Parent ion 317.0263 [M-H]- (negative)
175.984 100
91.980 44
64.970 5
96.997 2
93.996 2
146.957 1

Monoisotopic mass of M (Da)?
318.0344
Which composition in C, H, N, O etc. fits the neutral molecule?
C11H14N2O5S2
What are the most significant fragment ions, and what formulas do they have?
175.984 C5H6NO2S2-; 91.980 CH2NO2S-; 64.970 HO2S-
Predicted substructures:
carboxylic acid, amide, sulfonamide, pyrrolidine, thiophene
SMILES:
CNS(=O)(=O)c1csc(C(=O)N2CCC(C(=O)O)C2)c1
Instrument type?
Bruker timsTOF Pro 2
CE:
40 eV
CCS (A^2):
186.2
